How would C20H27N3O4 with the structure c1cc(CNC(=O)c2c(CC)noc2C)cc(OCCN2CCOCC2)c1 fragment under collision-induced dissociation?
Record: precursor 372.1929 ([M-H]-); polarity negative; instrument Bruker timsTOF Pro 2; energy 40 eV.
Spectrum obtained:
[372.196, 7] [C20H26N3O4-];
[197.070, 3];
[165.068, 3] [C8H9N2O2-];
[152.058, 26] [C7H8N2O2-];
[151.054, 3];
[146.036, 3];
[137.037, 22] [C6H5N2O2-];
[120.044, 8] [C7H6NO-];
[110.061, 100] [C6H8NO-];
[93.034, 6] [C6H5O-];
[92.052, 15] [C6H6N-];
[92.026, 5];
[82.030, 50] [C4H4NO-];
[66.035, 4] [C4H4N-];
[66.000, 5]
